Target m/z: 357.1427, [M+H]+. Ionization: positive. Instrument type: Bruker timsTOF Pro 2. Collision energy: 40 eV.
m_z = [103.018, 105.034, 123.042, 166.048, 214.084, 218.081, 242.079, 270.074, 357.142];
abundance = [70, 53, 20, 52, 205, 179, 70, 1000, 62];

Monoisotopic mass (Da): 356.1348. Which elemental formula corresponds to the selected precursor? C17H20F3N2O3+. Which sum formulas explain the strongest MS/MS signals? 270.074 C13H11F3NO2+; 242.079 C12H11F3NO+; 218.081 C12H12NO3+; 214.084 C11H11F3N+; 166.048 C6H7F3NO+; 105.034 C7H5O+; 103.018 C7H3O+. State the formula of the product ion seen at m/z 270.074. C13H11F3NO2+. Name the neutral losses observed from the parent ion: C4H9NO (morpholine) to 270.074. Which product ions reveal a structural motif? 105.034 = benzoyl. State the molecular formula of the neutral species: C17H19F3N2O3. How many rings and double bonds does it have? 8. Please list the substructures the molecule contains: amide, benzene ring, morpholine, pyrrolidine, trifluoromethyl. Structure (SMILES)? O=C(c1ccc(C(=O)N2CCC(C(F)(F)F)C2)cc1)N1CCOCC1.
